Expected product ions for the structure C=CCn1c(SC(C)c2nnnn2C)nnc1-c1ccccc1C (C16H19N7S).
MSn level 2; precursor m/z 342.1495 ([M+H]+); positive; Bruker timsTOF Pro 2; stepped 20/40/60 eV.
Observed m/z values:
83.060	87
91.055	14	C7H7+
116.050	21
117.057	21
118.066	82
158.082	23
159.091	19
191.052	35	C9H9N3S+
198.103	15	C12H12N3+
216.059	19	C11H10N3S+
218.075	47	C11H12N3S+
230.075	12	C12H12N3S+
232.091	83	C12H14N3S+
258.106	42	C14H16N3S+
285.117	21
342.150	100	C16H20N7S+
CCS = 174.6
